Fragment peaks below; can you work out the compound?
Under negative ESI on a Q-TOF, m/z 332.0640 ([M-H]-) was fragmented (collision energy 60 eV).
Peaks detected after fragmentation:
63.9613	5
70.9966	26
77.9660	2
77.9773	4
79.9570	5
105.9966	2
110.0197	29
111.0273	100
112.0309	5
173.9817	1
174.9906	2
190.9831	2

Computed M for [M-H]-: 332.0640 + 1.0073 = 333.0713
Mass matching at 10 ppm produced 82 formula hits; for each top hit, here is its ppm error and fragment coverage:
C12H17FN3O3PS +0.1 ppm, 100%
C11H13F2N5O3S +1.7 ppm, 100%
C8H14F3N5O4S -1.8 ppm, 100%
C13H19NO5S2 +2.4 ppm, 100%
Result: C13H19NO5S2 (+2.4 ppm, RDBE 5). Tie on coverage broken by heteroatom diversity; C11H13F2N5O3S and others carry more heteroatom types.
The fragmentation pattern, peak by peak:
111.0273 C6H7S-, loss of C7H11NO5S
110.0197 C6H6S-, loss of C7H12NO5S
79.9570 O3S-, loss of C13H18NO2S
77.9773 CH2O2S-, loss of C12H16NO3S
63.9613 O2S-, loss of C13H18NO3S
Structural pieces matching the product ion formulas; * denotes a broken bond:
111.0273 *c1sc(C)cc1C
110.0197 *c1sc(C)cc1C
Best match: Cc1cc(C)c(S(=O)(=O)N2CC(C)(C)OCC2C(=O)O)s1 [C13H19NO5S2]
